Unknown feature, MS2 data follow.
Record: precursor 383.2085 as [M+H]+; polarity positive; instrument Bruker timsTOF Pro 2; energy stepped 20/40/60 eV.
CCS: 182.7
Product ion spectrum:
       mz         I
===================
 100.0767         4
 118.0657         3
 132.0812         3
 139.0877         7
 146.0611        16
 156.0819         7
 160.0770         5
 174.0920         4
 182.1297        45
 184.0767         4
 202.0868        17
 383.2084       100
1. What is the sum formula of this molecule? C21H26N4O3
2. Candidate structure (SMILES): C1(=O)Cc2cc(CCCC(=O)N3CCOC(Cn4cc(C)cn4)C3)ccc2N1
